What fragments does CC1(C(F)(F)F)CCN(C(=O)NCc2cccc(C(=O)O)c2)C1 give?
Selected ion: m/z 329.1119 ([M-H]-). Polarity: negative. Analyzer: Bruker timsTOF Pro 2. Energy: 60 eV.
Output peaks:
strong (>30%): 97.0334 112.0562
medium (5-30%): 68.9964 77.0390 77.0453 92.0503 104.0513 110.0397 132.0336 133.0397 196.0743
weak (<5%): 106.0663
